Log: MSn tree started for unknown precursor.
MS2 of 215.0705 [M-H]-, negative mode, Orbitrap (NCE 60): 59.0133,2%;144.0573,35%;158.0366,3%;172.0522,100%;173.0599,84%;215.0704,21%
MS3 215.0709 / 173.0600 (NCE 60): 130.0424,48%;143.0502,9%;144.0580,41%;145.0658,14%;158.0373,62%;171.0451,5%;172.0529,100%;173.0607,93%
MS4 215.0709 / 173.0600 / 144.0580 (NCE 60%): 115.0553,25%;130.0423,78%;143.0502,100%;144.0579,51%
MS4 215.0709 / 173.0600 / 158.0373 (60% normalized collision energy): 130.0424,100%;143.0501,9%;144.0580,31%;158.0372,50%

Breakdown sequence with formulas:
C13H11O3-, minus C2H2O gives C11H9O2-, minus CHO gives C10H8O-
C13H11O3-, minus C2H2O gives C11H9O2-, minus CH3 gives C10H6O2-
- Proposed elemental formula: C13H12O3
- What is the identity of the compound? Nepodin
- Predicted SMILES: CC(=O)c1c(C)cc2cccc(O)c2c1O
